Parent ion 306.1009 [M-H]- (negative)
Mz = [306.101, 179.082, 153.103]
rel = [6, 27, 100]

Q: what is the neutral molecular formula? C15H18ClN3O2. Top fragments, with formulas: 179.082 C9H11N2O2-; 153.103 C8H13N2O-. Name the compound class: Benzene and substituted derivatives / N-phenylureas. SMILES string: O=C(NNC(=O)C1C2CCCCC21)Nc1ccc(Cl)cc1. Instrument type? Orbitrap ID-X. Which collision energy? 20% (normalized).
